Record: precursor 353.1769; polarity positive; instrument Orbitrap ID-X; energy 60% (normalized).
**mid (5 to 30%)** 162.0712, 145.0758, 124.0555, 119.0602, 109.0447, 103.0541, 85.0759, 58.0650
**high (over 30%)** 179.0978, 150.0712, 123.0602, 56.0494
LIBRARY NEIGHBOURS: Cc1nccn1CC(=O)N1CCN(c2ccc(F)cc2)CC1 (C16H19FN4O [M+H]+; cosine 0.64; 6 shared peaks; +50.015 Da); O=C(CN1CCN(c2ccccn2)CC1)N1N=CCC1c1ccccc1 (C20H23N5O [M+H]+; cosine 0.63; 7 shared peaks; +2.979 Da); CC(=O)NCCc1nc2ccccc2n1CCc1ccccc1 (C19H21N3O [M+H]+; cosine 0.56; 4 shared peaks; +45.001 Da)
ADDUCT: [M+H]+
FORMULA: C20H21FN4O
DIAGNOSTIC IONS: 109.0447 = fluorobenzyl
SMILES: CC(C(=O)N1CCNC(c2cccc(F)c2)C1)n1cnc2ccccc21
